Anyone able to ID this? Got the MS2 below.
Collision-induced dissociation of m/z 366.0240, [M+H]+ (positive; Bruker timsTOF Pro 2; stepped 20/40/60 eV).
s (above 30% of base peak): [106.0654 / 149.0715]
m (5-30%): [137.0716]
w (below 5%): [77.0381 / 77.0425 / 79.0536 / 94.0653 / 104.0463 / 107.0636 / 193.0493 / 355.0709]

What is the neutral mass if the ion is [M+H]+? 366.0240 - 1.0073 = 365.0167 Da.
Allowing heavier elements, C15H13BrFN3O2 fits at -2.2 ppm (RDBE 10).
Annotated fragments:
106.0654 C7H8N+, loss of C8H6BrFN2O2
79.0536 C6H7+, loss of C9H7BrFN3O2
Portions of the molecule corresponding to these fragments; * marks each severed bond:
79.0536 *c1ccc(*)cc1
The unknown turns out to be 2-bromo-N-{[4-(carbamoylamino)phenyl]methyl}-5-fluorobenzamide; its formula is C15H13BrFN3O2 and its SMILES is NC(=O)Nc1ccc(CNC(=O)c2cc(F)ccc2Br)cc1.
